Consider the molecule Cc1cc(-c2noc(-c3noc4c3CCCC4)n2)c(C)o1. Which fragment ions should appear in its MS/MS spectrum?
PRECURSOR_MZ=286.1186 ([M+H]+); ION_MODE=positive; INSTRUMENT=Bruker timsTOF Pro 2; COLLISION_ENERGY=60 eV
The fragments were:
m/z 77.040 100 = C6H5+; 79.055 49 = C6H7+; 110.062 53 = C6H8NO+; 130.066 57; 131.069 39; 146.070 41; 160.089 37; 172.084 45.
